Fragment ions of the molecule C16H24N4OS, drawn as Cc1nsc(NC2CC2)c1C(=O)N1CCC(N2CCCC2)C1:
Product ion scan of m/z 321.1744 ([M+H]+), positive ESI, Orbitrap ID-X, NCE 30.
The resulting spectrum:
dominant, >30%: [141.138 [C8H17N2+]]
intermediate, 5-30%: [113.107 [C6H13N2+]; 126.066; 140.052; 153.011 [C6H5N2OS+]; 153.048 [C7H9N2S+]; 181.043 [C8H9N2OS+]]
minor, <5%: [138.066]
